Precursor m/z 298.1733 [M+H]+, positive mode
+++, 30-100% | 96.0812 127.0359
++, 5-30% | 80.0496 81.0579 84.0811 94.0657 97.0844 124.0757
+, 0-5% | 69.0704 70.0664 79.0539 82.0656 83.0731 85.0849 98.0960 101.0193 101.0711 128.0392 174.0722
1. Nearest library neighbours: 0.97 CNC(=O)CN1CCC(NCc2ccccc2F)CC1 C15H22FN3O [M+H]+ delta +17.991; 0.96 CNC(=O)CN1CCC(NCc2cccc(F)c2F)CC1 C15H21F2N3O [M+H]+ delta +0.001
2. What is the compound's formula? C15H21F2N3O
3. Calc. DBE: 6
4. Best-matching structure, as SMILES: C(=O)(CN1CCC(NCc2c(F)cccc2F)CC1)NC
5. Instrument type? Bruker timsTOF Pro 2
6. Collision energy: 60 eV
7. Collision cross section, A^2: 164.8
